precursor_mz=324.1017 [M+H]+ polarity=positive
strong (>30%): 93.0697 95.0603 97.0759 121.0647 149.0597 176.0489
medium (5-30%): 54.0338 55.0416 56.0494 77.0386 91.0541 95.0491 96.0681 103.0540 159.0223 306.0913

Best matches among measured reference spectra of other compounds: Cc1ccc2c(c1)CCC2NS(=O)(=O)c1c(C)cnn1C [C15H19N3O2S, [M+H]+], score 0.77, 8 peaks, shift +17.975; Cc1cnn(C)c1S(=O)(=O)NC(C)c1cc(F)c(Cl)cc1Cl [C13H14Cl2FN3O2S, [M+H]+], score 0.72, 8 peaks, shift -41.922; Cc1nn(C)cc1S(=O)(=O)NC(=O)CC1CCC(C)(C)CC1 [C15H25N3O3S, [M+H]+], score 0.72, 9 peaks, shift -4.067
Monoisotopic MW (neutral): 323.0940
Candidate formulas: C14H23ClFNS2 (-0.1 ppm), C14H17N3O4S (+1.4 ppm), C7H14F5N7S (-2.3 ppm), C11H15F2N3O6 (+4.7 ppm); 34 CHNOPSFCl formulas within 5 ppm
Predicted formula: C14H17N3O4S
Assigned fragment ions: 176.0489 C5H10N3O2S+; 159.0223 C5H7N2O2S+; 149.0597 C9H9O2+; 121.0647 C8H9O+; 97.0759 C5H9N2+; 95.0603 C5H7N2+; 93.0697 C7H9+; 91.0541 C7H7+
Motif-indicating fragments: 91.0541 = benzyl/tropylium, 77.0386 = phenyl
Annotation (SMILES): Cc1cnn(C)c1S(=O)(=O)NCc1ccccc1CC(=O)O
Instrument: Orbitrap ID-X, MSn scans merged into one pseudo-MS2
Which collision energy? stepped or merged NCE 15/20/40/60
